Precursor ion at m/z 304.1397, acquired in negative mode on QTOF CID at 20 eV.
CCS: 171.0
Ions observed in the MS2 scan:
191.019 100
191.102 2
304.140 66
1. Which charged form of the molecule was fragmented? [M-H]-
2. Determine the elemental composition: C12H18F3N5O
3. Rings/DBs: 5
4. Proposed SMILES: CC1CC(C)CN(C(=O)NCc2nc(C(F)(F)F)n[nH]2)C1
